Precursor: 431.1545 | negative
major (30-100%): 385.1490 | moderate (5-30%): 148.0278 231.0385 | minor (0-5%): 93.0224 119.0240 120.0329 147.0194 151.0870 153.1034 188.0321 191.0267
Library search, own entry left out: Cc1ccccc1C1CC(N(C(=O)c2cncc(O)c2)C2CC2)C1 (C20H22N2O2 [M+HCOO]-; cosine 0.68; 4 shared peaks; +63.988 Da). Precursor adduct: [M+HCOO]-. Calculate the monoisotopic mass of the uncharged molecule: 386.1566. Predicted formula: C17H21F3N4O3. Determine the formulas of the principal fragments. 385.1490 C17H20F3N4O3-, 231.0385 C9H6F3N2O2-, 153.1034 C8H13N2O-, 148.0278 C7H4N2O2-. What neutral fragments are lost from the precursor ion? CH2O2 (formic acid from the adduct) to 385.1490. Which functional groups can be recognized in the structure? lactam, urea, pyridine, piperidine, trifluoromethyl. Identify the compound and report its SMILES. O=C1CC2(CCN(C(=O)NCc3cccc(OCC(F)(F)F)n3)CC2)CN1. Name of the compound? 3-oxo-N-{[6-(2,2,2-trifluoroethoxy)pyridin-2-yl]methyl}-2,8-diazaspiro[4.5]decane-8-carboxamide. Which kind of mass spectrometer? Bruker timsTOF Pro 2. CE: stepped 20/40/60 eV. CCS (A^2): 204.8.
